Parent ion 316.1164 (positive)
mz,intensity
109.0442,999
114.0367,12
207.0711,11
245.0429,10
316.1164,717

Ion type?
[M+H]+
Neutral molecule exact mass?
315.1093
Q: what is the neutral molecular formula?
C18H18FNOS
Fragment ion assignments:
109.0442 C7H6F+
Which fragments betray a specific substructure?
109.0442 = fluorobenzyl
Contained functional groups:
benzene ring; pyrrolidine; aryl fluoride
Proposed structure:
Fc1ccc(COc2ccccc2C(=S)N2CCCC2)cc1
Instrument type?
Orbitrap ID-X
CE:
20% (normalized)
